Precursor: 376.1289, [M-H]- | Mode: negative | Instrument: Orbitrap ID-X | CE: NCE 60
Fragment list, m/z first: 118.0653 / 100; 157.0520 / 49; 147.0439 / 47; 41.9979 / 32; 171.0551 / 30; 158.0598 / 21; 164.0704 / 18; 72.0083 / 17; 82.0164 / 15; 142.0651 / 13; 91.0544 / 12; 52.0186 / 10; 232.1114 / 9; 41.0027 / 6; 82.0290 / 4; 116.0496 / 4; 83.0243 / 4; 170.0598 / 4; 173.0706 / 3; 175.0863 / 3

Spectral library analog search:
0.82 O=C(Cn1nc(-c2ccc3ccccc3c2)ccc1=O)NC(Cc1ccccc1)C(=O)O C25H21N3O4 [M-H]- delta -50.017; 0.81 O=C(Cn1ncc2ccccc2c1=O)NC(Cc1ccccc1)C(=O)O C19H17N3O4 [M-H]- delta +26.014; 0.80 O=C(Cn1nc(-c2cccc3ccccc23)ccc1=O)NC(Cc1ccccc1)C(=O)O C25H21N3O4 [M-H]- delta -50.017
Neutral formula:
C21H19N3O4
Parent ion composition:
C21H18N3O4-
Interpreted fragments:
171.0551 C10H7N2O-; 164.0704 C9H10NO2-; 158.0598 C10H8NO-; 118.0653 C8H8N-; 41.9979 CNO-
Molecular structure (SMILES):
O=C(Cn1nc(-c2ccccc2)ccc1=O)NC(Cc1ccccc1)C(=O)O
